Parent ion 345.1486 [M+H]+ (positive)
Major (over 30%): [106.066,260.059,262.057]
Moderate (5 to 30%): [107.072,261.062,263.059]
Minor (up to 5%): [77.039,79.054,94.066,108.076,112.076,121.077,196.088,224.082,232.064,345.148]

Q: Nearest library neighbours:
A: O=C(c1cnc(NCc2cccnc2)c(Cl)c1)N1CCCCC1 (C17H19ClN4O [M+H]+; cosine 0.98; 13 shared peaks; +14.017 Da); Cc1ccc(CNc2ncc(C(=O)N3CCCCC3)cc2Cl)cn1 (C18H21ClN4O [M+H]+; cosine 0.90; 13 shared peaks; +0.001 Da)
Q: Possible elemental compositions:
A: C18H21ClN4O (+2.7 ppm), C17H25ClO5 (+6.6 ppm), C8H16F4N10O (-9.1 ppm); 71 CHNOPSFCl formulas within 10 ppm
Q: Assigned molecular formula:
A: C18H21ClN4O
Q: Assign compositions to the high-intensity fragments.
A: 260.059 C13H11ClN3O+; 224.082 C13H10N3O+; 106.066 C7H8N+; 77.039 C6H5+
Q: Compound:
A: 3-chloro-N-[(5-methylpyridin-3-yl)methyl]-5-(piperidine-1-carbonyl)pyridin-2-amine
Q: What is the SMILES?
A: Cc1cncc(CNc2ncc(C(=O)N3CCCCC3)cc2Cl)c1
Q: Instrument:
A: Bruker timsTOF Pro 2
Q: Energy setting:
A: 40 eV
Q: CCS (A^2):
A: 195.0
